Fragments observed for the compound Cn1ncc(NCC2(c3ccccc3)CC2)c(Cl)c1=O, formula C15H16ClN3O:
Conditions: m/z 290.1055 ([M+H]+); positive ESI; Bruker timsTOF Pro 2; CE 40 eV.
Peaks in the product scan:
strong (>30%): 91.055 [C7H7+] 103.055 [C8H7+] 160.028 [C5H7ClN3O+]
medium (5-30%): 115.055 [C9H7+] 116.063 [C9H8+] 129.070 [C10H9+] 131.086 [C10H11+] 172.028 [C6H7ClN3O+]
weak (<5%): 77.039 [C6H5+] 116.998 130.006
